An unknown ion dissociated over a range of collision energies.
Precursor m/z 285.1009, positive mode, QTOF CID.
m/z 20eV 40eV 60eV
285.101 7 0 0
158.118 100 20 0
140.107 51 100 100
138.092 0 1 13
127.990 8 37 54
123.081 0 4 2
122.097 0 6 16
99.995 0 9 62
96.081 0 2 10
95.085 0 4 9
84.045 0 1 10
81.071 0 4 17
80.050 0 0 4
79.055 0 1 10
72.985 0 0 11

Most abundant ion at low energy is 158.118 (C8H16NO2+); at high energy it is 140.107 (C8H14NO+).
Which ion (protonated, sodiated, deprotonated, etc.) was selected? [M+H]+. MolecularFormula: C13H17ClN2O3. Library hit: 3-[1-(4-chloro-1H-pyrrole-2-carbonyl)piperidin-2-yl]propanoic acid. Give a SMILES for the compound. OC(=O)CCC1CCCCN1C(=O)c1cc(Cl)c[nH]1.
